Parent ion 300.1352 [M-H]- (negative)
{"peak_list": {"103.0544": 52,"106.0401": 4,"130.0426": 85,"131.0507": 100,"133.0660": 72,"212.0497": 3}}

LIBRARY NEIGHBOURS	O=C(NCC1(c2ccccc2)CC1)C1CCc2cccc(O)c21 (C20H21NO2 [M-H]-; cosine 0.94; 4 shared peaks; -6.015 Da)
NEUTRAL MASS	301.1426
FORMULA	C16H19N3O3
FRAGMENTS	133.0660 C9H9O-, 131.0507 C9H7O-, 130.0426 C7H4N3-, 106.0401 C5H4N3-, 103.0544 C8H7-
SMILES	c1cc(O)c2c(c1)CCC2C(=O)NCc1cn(C)nc1OC
NAME	7-hydroxy-N-[(3-methoxy-1-methyl-1H-pyrazol-4-yl)methyl]-2,3-dihydro-1H-indene-1-carboxamide
INSTRUMENT	Bruker timsTOF Pro 2
COLLISION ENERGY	60 eV
CCS	183.7
